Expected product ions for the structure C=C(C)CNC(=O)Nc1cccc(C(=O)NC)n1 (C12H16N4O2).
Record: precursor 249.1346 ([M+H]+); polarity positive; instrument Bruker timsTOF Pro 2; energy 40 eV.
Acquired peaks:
(93.0452, 100) = C5H5N2+
(134.0717, 16) = C7H8N3+
(119.0244, 16) = C6H3N2O+
(160.0510, 8) = C8H6N3O+
(121.0400, 7) = C6H5N2O+
(91.0297, 5) = C5H3N2+
(66.0344, 3) = C4H4N+
(107.0608, 2) = C6H7N2+
CCS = 159.5
